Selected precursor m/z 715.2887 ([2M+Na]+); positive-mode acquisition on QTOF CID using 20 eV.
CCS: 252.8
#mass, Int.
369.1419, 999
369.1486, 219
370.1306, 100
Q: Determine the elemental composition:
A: C16H21F3N2O3
